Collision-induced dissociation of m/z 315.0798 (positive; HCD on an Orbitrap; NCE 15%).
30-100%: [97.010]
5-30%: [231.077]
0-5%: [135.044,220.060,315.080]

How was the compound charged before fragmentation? [M+H]+. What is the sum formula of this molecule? C16H14N2O3S. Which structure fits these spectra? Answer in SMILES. COc1ccc(-c2cnc(C(=O)NCc3cccs3)o2)cc1.
